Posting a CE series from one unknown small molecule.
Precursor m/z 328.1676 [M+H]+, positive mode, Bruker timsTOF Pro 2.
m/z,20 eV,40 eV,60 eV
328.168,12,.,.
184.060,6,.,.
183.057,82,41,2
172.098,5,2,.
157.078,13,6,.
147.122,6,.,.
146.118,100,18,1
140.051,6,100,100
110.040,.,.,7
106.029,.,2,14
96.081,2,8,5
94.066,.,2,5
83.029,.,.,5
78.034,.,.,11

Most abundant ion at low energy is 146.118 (C7H16NO2+); at high energy it is 140.051 (C7H7FNO+).
formula: C15H22FN3O4
smiles: COc1ccnc(CNC(=O)N2CC(OC)CC2(C)CO)c1F
name: N-[(3-fluoro-4-methoxypyridin-2-yl)methyl]-2-(hydroxymethyl)-4-methoxy-2-methylpyrrolidine-1-carboxamide
